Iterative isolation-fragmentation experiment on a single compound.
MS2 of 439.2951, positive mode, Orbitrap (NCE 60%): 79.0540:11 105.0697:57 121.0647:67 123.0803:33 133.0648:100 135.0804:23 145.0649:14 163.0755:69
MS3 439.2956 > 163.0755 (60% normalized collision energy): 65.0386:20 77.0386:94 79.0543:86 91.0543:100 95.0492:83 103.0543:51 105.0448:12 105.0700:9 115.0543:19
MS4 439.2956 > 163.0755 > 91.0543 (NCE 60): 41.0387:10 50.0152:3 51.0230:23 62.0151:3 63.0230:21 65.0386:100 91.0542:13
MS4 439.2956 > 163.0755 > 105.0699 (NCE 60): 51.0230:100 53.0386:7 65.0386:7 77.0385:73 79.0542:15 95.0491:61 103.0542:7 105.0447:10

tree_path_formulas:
C27H39N2O3+ -(C17H28N2O)-> C10H11O2+ -(C3H4O2)-> C7H7+
C27H39N2O3+ -(C17H28N2O)-> C10H11O2+ -(C2H2O2)-> C8H9+
Adduct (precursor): [M+H]+
Which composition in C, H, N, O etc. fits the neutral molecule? C27H38N2O3
Compound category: Benzene and substituted derivatives / Benzoic acids and derivatives
Which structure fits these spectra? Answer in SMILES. CCCC(N(NC(=O)c1cccc(OC)c1CC)C(=O)c1cc(C)cc(C)c1)C(C)(C)C
Library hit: Veledimex
